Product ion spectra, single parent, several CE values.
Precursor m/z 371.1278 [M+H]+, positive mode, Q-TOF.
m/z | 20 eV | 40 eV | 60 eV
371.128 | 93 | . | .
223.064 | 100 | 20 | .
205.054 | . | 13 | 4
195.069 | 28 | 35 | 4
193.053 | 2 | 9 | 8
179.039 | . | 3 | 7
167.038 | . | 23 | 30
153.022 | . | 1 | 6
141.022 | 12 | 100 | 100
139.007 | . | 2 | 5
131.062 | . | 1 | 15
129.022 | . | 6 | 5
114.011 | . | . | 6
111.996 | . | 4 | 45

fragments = 195.069 C10H12ClN2+; 167.038 C8H8ClN2+; 141.022 C6H6ClN2+; 111.996 C5H3ClN+
formula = C19H19ClN4O2
smiles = COc1ccc(-c2noc(C3CCN(c4ccc(Cl)cn4)CC3)n2)cc1
